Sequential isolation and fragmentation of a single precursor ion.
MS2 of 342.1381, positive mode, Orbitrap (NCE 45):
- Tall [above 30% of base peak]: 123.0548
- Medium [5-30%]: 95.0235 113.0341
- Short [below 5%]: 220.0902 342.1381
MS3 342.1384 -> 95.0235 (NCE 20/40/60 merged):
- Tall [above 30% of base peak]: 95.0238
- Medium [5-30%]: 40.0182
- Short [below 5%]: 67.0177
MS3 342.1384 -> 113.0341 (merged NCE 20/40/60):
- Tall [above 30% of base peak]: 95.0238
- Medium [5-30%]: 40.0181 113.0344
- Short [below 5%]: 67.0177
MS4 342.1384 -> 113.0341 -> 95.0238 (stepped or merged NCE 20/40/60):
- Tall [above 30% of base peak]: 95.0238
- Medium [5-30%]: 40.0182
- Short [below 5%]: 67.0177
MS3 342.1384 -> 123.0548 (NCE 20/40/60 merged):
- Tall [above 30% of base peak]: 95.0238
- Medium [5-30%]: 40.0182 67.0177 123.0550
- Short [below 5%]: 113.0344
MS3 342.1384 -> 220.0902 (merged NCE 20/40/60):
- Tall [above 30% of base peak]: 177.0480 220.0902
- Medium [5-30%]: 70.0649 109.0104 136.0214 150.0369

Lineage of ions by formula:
C17H20N5OS+ -(C13H17N3S)-> C4H3N2O+
C17H20N5OS+ -(C11H13N3S)-> C6H7N2O+
C17H20N5OS+ -(C6H6N2O)-> C11H14N3S+
What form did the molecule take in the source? [M+H]+
Neutral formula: C17H19N5OS
Propose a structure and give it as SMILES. CCn1nccc1C(=O)N1CCN(c2nc3ccccc3s2)CC1
